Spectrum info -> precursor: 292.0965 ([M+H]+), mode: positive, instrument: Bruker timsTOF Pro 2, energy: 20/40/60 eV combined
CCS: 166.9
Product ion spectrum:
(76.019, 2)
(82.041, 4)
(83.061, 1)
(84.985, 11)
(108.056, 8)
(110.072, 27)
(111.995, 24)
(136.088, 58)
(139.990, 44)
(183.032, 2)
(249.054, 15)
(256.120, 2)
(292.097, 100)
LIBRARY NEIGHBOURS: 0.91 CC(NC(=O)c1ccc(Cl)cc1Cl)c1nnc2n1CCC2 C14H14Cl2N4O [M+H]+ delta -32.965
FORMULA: C13H14ClN5O
GROUPS: amide, pyridine, aryl chloride
SMILES: C1CCn2c1nnc2C(C)NC(=O)c1ccncc1Cl
